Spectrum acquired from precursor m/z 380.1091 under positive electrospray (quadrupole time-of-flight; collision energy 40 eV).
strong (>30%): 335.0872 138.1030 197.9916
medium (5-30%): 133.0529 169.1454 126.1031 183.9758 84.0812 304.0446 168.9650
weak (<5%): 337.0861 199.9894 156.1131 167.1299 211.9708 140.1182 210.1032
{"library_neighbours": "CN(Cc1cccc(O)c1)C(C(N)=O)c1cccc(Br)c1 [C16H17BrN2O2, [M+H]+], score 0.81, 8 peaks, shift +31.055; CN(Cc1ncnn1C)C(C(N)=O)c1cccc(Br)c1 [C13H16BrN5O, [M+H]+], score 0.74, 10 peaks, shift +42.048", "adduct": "[M+H]+", "formula": "C16H22BrN5O", "fragments": "335.0872 C15H20BrN4+; 197.9916 C8H9BrN+; 169.1454 C8H17N4+; 138.1030 C7H12N3+; 126.1031 C6H12N3+", "name": "2-(3-bromophenyl)-2-{[(5-tert-butyl-1H-1,2,4-triazol-3-yl)methyl](methyl)amino}acetamide", "smiles": "CN(Cc1n[nH]c(C(C)(C)C)n1)C(C(N)=O)c1cccc(Br)c1"}
